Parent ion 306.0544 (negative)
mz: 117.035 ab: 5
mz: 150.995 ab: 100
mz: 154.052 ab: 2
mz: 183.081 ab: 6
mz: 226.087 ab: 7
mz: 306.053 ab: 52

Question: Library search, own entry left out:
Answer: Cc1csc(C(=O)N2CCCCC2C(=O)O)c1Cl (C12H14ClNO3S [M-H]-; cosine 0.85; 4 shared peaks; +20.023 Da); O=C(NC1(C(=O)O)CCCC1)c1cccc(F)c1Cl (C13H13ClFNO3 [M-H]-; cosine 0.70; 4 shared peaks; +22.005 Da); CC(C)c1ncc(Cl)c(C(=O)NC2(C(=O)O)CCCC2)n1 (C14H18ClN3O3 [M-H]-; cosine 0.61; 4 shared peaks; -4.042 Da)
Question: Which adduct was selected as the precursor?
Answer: [M-H]-
Question: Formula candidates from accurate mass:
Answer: C15H14ClNO4 (+1.8 ppm), C9H14F4NO4P (+6.6 ppm), C8H11ClFN7O3 (+6.8 ppm), C8H19ClFN3O2S2 (+8.3 ppm); 63 CHNOPSFCl formulas within 10 ppm
Question: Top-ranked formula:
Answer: C15H14ClNO4
Question: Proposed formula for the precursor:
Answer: C15H13ClNO4-
Question: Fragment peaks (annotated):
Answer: 226.087 C14H12NO2-; 150.995 C8H4ClO-; 117.035 C8H5O-
Question: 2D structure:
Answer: c1cccc2oc(C(=O)NC(C)(C(=O)O)C3CC3)c(Cl)c12
Question: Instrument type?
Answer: Bruker timsTOF Pro 2
Question: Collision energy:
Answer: 20 eV
Question: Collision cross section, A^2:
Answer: 174.4
